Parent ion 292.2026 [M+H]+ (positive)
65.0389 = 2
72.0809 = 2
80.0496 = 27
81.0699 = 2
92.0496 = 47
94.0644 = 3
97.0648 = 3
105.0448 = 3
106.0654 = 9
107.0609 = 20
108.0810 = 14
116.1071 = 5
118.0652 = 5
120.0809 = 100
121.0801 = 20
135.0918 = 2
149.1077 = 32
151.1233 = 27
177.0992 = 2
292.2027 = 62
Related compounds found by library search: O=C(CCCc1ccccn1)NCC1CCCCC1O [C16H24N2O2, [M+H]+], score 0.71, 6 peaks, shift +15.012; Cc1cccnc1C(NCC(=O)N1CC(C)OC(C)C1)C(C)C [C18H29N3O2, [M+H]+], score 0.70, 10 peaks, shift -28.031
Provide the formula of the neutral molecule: C16H25N3O2
Fragment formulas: 151.1233 C9H15N2+; 149.1077 C9H13N2+; 120.0809 C8H10N+; 108.0810 C7H10N+; 107.0609 C6H7N2+; 106.0654 C7H8N+; 92.0496 C6H6N+; 80.0496 C5H6N+
Output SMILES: CCC(c1ccncc1)N(C)C(=O)NCCC1CCCO1
Instrument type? Bruker timsTOF Pro 2
Energy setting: 20/40/60 eV combined
Collision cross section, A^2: 176.7
